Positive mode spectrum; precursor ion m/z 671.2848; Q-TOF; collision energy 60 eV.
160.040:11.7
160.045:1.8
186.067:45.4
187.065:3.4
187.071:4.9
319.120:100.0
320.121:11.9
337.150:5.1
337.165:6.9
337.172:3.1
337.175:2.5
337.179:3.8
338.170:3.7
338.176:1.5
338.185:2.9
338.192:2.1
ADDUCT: [2M+H]+
NEUTRAL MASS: 335.1382
FORMULA: C18H17N5O2
PRECURSOR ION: C36H35N10O4+
NAME: 2-methyl-6-[4-(1-methyl-1H-1,2,4-triazol-3-yl)benzamido]benzamide
SMILES: Cc1cccc(NC(=O)c2ccc(-c3ncn(C)n3)cc2)c1C(N)=O
